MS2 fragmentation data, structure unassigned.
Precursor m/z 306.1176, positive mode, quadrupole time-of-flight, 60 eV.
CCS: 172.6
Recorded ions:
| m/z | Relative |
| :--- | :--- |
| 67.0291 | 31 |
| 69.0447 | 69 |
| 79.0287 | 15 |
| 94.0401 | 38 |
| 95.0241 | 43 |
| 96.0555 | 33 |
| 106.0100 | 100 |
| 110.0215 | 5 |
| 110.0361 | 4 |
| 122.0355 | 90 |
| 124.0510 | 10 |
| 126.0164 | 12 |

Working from [M+H]+: M = 306.1176 - 1.0073 = 305.1103 Da.
Of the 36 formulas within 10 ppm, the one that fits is C11H14F3N5O2 (+1.2 ppm, RDBE 6).
Annotated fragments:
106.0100 C3H2F2NO+, loss of C8H13FN4O
96.0555 C4H6N3+, loss of C7H9F3N2O2
95.0241 C4H3N2O+, loss of C7H12F3N3O
94.0401 C4H4N3+, loss of C7H11F3N2O2
79.0287 C4H3N2+, loss of C7H12F3N3O2
69.0447 C3H5N2+, loss of C8H10F3N3O2
67.0291 C3H3N2+, loss of C8H12F3N3O2
Bond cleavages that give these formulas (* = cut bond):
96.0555 *Cn1cc(N*)cn1
94.0401 *Cn1cc(N*)cn1
79.0287 *Cn1cc(*)cn1
69.0447 *c1cnn(*)c1
Verdict: O=C(Cn1cc(NC(=O)NCC(F)(F)F)cn1)NC1CC1 (formula C11H14F3N5O2).
